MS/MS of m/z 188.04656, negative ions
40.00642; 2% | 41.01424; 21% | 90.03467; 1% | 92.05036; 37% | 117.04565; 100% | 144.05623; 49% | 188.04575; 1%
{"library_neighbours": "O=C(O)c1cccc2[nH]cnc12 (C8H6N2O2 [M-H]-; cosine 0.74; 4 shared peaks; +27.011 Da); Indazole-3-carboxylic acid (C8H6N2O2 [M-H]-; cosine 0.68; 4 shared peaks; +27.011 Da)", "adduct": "[M-H]-", "neutral_mass": "189.0538", "formula": "C9H7N3O2", "neutral_losses": "CO2 (carbon dioxide) to 144.05623", "groups": "carboxylic acid; benzene ring", "smiles": "O=C(O)c1cnn(-c2ccccc2)n1", "name": "2-phenyl-2H-1,2,3-triazole-4-carboxylic acid", "instrument": "Orbitrap ID-X, MSn scans merged into one pseudo-MS2", "collision_energy": "stepped or merged NCE 15/20/40/60"}
